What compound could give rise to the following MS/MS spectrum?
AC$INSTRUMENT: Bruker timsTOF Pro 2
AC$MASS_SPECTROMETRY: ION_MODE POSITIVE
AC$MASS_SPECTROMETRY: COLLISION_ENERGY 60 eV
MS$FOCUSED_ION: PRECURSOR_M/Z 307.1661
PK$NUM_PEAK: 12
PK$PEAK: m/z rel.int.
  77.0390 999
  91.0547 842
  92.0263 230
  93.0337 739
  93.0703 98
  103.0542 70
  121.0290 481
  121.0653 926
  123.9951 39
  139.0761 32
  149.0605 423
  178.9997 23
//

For [M+H]+ the neutral molecule weighs 307.1661 - 1.0073 = 306.1588.
At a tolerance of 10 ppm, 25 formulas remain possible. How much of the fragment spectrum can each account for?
C16H22N2O4 +2.8 ppm, 97%
C14H19FN6O -5.3 ppm, 80%
C9H19FN8O3 +7.9 ppm, 80%
m/z 149.0605: C9H9O2+ (C16H22N2O4); unassigned (C14H19FN6O).
Top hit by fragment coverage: C16H22N2O4 [+2.8 ppm, RDBE 7]
Here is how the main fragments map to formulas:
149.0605 C9H9O2+, loss of C7H14N2O2
121.0653 C8H9O+, loss of C8H14N2O3
121.0290 C7H5O2+, loss of C9H18N2O2
103.0542 C8H7+, loss of C8H16N2O4
93.0703 C7H9+, loss of C9H14N2O4
93.0337 C6H5O+, loss of C10H18N2O3
92.0263 C6H4O+, loss of C10H19N2O3
91.0547 C7H7+, loss of C9H16N2O4
77.0390 C6H5+, loss of C10H18N2O4; phenyl
Annotated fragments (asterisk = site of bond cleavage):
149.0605 *C(=O)c1cccc(OCC)c1
121.0653 *c1cccc(OCC)c1
121.0290 *Oc1cccc(C(*)=O)c1
93.0337 *Oc1cccc(*)c1
Match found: C16H22N2O4 / CCOc1cccc(C(=O)N2CCOC(CNC(C)=O)C2)c1
